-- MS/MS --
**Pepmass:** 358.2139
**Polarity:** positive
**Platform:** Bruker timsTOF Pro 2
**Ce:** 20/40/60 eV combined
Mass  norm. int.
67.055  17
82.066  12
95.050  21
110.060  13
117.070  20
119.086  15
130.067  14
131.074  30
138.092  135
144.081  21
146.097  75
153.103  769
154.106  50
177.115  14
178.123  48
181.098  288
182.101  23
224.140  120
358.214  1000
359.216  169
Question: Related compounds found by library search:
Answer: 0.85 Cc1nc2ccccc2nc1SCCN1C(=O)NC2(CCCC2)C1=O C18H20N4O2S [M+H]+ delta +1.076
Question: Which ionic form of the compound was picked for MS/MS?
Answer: [M+H]+
Question: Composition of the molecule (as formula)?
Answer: C20H27N3O3
Question: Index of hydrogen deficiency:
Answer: 9
Question: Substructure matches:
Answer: imide, tertiary amine, urea, benzene ring, morpholine
Question: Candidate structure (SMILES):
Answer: Cc1ccccc1C1CN(CCN2C(=O)NC3(CCCC3)C2=O)CCO1
Question: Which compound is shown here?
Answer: 3-{2-[2-(2-methylphenyl)morpholin-4-yl]ethyl}-1,3-diazaspiro[4.4]nonane-2,4-dione
